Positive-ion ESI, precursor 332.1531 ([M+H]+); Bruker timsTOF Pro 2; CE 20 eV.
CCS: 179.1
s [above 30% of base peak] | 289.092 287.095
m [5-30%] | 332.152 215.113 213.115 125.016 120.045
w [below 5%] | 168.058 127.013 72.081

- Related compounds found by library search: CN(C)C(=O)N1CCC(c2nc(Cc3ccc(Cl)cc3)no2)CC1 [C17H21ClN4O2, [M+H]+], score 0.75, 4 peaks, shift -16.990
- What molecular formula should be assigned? C18H22ClN3O
- Annotated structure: CN(C)CCN(Cc1ccc(Cl)cc1)C(=O)Cc1cccnc1
